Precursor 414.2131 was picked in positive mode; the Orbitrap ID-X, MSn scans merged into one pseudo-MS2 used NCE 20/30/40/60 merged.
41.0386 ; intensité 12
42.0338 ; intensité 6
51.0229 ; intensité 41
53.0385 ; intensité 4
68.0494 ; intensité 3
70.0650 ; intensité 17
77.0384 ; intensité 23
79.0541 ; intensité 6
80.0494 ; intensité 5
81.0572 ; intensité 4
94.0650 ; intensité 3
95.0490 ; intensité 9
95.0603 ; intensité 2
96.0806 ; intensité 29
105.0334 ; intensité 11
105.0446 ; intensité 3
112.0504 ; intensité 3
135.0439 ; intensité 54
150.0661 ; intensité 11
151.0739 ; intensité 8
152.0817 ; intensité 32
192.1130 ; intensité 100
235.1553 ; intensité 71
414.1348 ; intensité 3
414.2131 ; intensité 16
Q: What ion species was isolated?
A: [M+H]+
Q: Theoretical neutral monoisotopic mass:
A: 413.2063
Q: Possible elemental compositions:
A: C21H27N5O4 (-1.2 ppm), C15H36N5O2PS2 (+2.5 ppm), C18H36FNO4S2 (-2.8 ppm), C14H32FN7O2S2 (+3.7 ppm); 40 CHNOPSFCl formulas within 5 ppm
Q: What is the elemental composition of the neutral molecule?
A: C21H27N5O4
Q: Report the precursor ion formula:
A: C21H28N5O4+
Q: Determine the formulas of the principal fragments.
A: 235.1553 C12H19N4O+, 192.1130 C10H14N3O+, 135.0439 C8H7O2+
Q: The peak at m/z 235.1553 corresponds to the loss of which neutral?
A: C9H9NO3
Q: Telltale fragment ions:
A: 135.0439 = methylenedioxybenzyl or methoxybenzoyl, 77.0384 = phenyl
Q: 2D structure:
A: O=c1n(C)nc(C2CCN(CC(=O)NCc3ccc4c(c3)OCO4)CC2)n1C1CC1
